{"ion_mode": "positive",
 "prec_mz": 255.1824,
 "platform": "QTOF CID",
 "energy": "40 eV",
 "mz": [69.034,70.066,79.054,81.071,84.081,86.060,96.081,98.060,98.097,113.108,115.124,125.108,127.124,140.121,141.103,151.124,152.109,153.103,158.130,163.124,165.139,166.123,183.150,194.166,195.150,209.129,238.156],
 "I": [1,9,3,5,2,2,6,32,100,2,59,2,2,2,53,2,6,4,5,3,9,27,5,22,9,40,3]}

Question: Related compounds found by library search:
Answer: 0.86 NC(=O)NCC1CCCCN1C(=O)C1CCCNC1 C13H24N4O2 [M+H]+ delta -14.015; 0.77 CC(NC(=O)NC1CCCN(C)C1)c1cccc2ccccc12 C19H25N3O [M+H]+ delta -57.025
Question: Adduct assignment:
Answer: [M+H]+
Question: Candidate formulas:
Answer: C9H23FN4O3 (-1.2 ppm), C12H22N4O2 (+3.3 ppm), C7H23ClN8 (+6.7 ppm)
Question: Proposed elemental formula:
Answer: C12H22N4O2
Question: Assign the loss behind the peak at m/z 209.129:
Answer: CH6N2
Question: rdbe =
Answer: 4
Question: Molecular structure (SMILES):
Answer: NC(=O)NCC1CCCCN1C(=O)C1CCNC1
Question: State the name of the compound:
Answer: {[1-(pyrrolidine-3-carbonyl)piperidin-2-yl]methyl}urea
